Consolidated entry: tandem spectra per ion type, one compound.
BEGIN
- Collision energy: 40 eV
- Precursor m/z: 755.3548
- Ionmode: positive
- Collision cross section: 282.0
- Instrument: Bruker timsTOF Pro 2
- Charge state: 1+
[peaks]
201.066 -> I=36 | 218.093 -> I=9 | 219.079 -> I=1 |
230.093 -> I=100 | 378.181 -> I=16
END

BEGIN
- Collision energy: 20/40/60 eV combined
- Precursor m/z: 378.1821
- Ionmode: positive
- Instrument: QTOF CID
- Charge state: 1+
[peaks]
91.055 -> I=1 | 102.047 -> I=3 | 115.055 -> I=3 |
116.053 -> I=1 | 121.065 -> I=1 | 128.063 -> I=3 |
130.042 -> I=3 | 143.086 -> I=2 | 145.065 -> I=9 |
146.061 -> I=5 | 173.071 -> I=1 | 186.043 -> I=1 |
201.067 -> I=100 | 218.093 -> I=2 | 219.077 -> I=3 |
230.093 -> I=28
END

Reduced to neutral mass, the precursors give 377.1738 from 755.3548 as [2M+H]+, 377.1748 from 378.1821 as [M+H]+.
Which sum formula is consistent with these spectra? C22H23N3O3
Major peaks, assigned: from the [2M+H]+ precursor, 378.181 C22H24N3O3+; 230.093 C12H12N3O2+; 218.093 C11H12N3O2+; 201.066 C11H9N2O2+
Give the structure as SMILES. COc1cccc(-c2cc(C(=O)NCC3CCOC3c3ccccc3)[nH]n2)c1
